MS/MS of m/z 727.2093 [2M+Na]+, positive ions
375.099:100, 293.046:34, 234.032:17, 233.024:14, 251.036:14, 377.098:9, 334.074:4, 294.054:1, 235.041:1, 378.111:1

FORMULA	C16H20N2O5S
FRAGMENTS	375.099 C16H20N2NaO5S+; 334.074 C16H16NO5S+; 233.024 C10H10NaO3S+
SMILES	Cc1noc(C)c1N(C)S(=O)(=O)c1cc(C(=O)O)ccc1C(C)C
NAME	3-[(3,5-dimethyl-1,2-oxazol-4-yl)(methyl)sulfamoyl]-4-(propan-2-yl)benzoic acid
INSTRUMENT	Bruker timsTOF Pro 2
COLLISION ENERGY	40 eV
CCS	248.5
